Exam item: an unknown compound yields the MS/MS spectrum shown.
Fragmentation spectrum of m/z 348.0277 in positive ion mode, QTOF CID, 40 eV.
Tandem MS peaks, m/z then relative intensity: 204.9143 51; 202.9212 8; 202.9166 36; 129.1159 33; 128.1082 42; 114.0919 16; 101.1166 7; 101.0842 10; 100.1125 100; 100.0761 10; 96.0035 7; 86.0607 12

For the [M+H]+ case the neutral comes to 348.0277 - 1.0073 = 347.0204 Da.
Allowing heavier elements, C13H18BrNO3S fits at +3.9 ppm (RDBE 5).
Fragment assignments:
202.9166 C6H4BrOS+, loss of C7H15NO2
129.1159 C7H15NO+, loss of C6H4BrO2S
128.1082 C7H14NO+, loss of C6H5BrO2S
114.0919 C6H12NO+, loss of C7H7BrO2S
101.0842 C5H11NO+, loss of C8H8BrO2S
100.1125 C6H14N+, loss of C7H5BrO3S
100.0761 C5H10NO+, loss of C8H9BrO2S
96.0035 C5H4S+, loss of C8H15BrNO3
86.0607 C4H8NO+, loss of C9H11BrO2S
For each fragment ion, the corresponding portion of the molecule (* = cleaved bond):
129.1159 *C(C)(C)C(=O)NCCC
128.1082 *C(C)(C)C(=O)NCCC
101.0842 *CNC(=O)C(*)(C)C
100.0761 *CNC(=O)C(*)(C)C
It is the C13H18BrNO3S compound drawn as CCCNC(=O)C(C)(C)S(=O)(=O)c1ccc(Br)cc1.
